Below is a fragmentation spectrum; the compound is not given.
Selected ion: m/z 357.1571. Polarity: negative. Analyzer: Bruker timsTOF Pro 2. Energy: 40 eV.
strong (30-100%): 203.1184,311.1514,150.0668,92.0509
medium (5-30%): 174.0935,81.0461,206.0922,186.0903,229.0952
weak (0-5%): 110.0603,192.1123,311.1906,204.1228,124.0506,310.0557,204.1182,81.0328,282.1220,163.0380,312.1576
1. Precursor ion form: [M+HCOO]-
2. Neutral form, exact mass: 312.1586
3. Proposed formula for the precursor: C18H21N4O4-
4. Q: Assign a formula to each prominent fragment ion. 311.1514 C17H19N4O2-, 203.1184 C12H15N2O-, 174.0935 C11H12NO-, 150.0668 C7H8N3O-, 92.0509 C6H6N-
5. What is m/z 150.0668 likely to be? C7H8N3O-
6. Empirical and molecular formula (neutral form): C17H20N4O2
7. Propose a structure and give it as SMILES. Cn1cc(C(=O)N2CCCC(C(=O)Nc3ccccc3)C2)cn1
